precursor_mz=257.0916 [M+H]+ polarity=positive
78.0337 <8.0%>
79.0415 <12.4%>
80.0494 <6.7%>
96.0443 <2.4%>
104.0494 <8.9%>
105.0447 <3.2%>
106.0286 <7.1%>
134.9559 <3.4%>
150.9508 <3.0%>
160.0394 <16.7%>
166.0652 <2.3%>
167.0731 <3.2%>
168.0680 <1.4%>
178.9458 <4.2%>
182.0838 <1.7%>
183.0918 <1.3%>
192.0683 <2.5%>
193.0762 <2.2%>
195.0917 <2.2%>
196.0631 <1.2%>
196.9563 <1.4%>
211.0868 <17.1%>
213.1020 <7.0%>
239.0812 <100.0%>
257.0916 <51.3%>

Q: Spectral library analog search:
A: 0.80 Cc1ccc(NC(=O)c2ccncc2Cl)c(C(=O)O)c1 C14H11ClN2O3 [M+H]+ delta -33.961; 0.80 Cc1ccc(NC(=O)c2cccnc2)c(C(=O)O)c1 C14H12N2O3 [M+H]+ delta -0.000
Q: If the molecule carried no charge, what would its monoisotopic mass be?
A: 256.0848
Q: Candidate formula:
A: C14H12N2O3
Q: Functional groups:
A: carboxylic acid; amide; benzene ring; pyridine
Q: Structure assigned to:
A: 3-methyl-2-(pyridine-4-amido)benzoic acid
Q: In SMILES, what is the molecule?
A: Cc1cccc(C(=O)O)c1NC(=O)c1ccncc1
Q: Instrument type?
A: Orbitrap ID-X
Q: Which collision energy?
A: NCE 20/30/60 merged
